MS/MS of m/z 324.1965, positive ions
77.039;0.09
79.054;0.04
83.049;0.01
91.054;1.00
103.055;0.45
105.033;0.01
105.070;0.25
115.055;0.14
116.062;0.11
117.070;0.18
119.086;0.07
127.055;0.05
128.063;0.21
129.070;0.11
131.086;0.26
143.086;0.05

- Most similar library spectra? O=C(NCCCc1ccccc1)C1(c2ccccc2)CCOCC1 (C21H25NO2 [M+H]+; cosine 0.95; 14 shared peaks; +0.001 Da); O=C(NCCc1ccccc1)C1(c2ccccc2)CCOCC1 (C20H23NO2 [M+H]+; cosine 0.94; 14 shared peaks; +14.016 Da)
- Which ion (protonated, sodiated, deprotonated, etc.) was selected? [M+H]+
- Formulas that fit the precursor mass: C14H25N7S (0.0 ppm), C21H25NO2 (+2.1 ppm), C15H27F2NO4 (-4.9 ppm), C13H30ClN5S (-5.6 ppm), C14H30FN3S2 (+8.4 ppm); 22 CHNOPSFCl formulas within 10 ppm
- So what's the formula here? C21H25NO2
- Assigned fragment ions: 131.086 C10H11+, 128.063 C10H8+, 117.070 C9H9+, 116.062 C9H8+, 115.055 C9H7+, 105.070 C8H9+, 103.055 C8H7+, 91.054 C7H7+
- Can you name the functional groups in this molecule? amide; benzene ring
- Connectivity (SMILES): Cc1cccc(CCNC(=O)C2(c3ccccc3)CCOCC2)c1
- Instrument: Bruker timsTOF Pro 2
- Collision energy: 60 eV
- Collision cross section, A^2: 171.4
